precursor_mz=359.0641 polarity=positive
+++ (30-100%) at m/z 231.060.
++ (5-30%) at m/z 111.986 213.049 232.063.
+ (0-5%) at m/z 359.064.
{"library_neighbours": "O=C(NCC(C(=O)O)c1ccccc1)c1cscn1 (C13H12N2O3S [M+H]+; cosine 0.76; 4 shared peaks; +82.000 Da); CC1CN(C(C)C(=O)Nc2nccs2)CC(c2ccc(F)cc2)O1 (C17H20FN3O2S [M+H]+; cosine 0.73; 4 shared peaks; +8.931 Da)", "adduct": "[M+H]+", "formula": "C16H14N4O2S2", "fragments": "231.060 C12H11N2OS+, 213.049 C12H9N2S+, 111.986 C4H2NOS+", "rdbe": "12", "smiles": "O=C(NCC(NC(=O)c1cscn1)c1ccccc1)c1cscn1", "instrument": "Bruker timsTOF Pro 2", "collision_energy": "20 eV", "ccs": "182.6"}
